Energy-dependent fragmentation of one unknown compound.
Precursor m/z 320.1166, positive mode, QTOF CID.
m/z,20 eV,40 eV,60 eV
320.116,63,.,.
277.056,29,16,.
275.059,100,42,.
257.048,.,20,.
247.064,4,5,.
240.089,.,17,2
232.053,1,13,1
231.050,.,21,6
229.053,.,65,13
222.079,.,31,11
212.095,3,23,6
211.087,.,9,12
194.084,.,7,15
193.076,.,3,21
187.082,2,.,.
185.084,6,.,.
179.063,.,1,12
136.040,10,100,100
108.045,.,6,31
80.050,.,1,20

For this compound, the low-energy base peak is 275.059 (C14H12ClN2O2+) and the high-energy base peak is 136.040 (C7H6NO2+).
Precursor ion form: [M+H]+. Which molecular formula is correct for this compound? C16H18ClN3O2. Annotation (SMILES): c1cc(C(=O)Nc2ccc(Cl)c(CN(C)C)c2)c(=O)[nH]c1C.
